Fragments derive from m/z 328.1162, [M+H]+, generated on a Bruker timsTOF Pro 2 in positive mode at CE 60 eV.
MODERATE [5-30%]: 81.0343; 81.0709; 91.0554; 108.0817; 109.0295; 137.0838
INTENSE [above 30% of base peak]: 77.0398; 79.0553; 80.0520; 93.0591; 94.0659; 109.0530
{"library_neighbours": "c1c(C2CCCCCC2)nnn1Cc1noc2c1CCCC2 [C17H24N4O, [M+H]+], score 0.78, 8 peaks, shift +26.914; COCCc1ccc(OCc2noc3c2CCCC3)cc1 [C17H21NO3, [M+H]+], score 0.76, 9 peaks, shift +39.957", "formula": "C16H16F3NO3", "precursor_ion": "C16H17F3NO3+", "groups": "benzene ring, trifluoromethyl", "name": "3-{[4-(2,2,2-trifluoroethoxy)phenoxy]methyl}-4,5,6,7-tetrahydro-1,2-benzoxazole", "smiles": "FC(F)(F)COc1ccc(OCc2noc3c2CCCC3)cc1"}
